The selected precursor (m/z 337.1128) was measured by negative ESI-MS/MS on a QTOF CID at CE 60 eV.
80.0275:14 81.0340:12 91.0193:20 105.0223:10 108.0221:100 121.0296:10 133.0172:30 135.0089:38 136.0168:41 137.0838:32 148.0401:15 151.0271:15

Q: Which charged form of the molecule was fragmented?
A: [M-H]-
Q: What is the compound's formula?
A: C15H16F2N4O3
Q: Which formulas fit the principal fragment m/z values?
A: 148.0401 C8H6NO2-, 137.0838 C6H9N4-, 121.0296 C7H5O2-, 91.0193 C6H3O-, 81.0340 C5H5O-
Q: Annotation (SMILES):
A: COc1ccc(C(=O)NC2CCc3ncnn3C2)c(OC(F)F)c1
